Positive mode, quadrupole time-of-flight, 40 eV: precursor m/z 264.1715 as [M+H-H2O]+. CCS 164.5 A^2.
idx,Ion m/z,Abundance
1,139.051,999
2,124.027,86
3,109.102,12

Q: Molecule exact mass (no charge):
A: 281.1739
Q: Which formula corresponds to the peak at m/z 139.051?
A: C6H7N2O2+
Q: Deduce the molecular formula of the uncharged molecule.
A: C14H23N3O3
Q: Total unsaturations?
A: 5
Q: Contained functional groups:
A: amide, alcohol, methoxy, pyrazole
Q: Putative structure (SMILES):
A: COc1cc(C(=O)NCC2(O)CCCC2(C)C)nn1C
